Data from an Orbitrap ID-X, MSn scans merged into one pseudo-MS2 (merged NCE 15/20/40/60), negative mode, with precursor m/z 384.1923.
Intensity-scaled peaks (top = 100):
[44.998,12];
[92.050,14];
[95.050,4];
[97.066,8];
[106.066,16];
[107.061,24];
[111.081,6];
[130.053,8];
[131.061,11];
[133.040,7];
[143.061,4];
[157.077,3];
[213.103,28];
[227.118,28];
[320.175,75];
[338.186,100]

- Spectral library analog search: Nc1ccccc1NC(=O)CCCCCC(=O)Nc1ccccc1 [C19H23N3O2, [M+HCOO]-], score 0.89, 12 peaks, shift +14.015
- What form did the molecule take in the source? [M+HCOO]-
- Neutral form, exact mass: 339.1947
- Molecular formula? C20H25N3O2
